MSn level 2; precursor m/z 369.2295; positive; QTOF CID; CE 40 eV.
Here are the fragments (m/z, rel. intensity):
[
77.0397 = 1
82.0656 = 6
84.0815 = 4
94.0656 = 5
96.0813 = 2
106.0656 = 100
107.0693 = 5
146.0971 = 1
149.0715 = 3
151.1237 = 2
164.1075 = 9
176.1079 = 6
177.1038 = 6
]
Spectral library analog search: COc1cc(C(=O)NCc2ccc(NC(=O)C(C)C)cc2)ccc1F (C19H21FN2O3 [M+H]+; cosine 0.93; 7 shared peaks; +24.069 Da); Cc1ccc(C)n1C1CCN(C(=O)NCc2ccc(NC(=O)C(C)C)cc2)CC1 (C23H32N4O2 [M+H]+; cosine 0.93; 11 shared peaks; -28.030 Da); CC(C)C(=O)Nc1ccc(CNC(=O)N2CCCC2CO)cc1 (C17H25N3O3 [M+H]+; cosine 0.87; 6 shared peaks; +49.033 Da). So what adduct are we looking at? [M+H]+. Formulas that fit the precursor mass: C19H33N2O3P (-1.8 ppm), C21H28N4O2 (+2.7 ppm), C20H32O6 (+6.3 ppm); 38 CHNOPSFCl formulas within 10 ppm. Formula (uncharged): C21H28N4O2. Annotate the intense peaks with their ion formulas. 177.1038 C10H13N2O+, 176.1079 C11H14NO+, 164.1075 C10H14NO+, 106.0656 C7H8N+, 82.0656 C5H8N+. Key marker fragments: 84.0815 = tetrahydropyridinium (piperidine type). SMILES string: CC(C)C(=O)Nc1ccc(CNC(=O)N2CCC(n3cccc3)CC2)cc1. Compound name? N-{[4-(2-methylpropanamido)phenyl]methyl}-4-(1H-pyrrol-1-yl)piperidine-1-carboxamide.
